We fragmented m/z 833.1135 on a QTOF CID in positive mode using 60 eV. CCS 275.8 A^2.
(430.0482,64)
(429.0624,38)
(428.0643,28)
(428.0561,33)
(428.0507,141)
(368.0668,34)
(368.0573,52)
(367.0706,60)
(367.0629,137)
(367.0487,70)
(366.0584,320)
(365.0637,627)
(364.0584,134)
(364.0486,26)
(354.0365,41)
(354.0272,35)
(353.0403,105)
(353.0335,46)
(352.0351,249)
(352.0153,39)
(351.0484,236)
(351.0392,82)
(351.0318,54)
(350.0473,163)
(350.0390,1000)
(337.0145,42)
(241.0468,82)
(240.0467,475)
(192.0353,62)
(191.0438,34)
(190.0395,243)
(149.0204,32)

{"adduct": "[2M+Na]+", "formula": "C20H20ClNO2S2", "fragments": "190.0395 C9H10ClNNa+", "smiles": "CCN(Cc1cccc(Cl)c1)C(=O)c1sc2ccccc2c1CS(C)=O"}
